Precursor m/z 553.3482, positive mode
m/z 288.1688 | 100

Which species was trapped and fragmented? [2M+Na]+. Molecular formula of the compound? C14H23N3O2. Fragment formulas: 288.1688 C14H23N3NaO2+. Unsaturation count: 5. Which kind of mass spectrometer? Bruker timsTOF Pro 2. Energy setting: 40 eV. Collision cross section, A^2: 228.0.
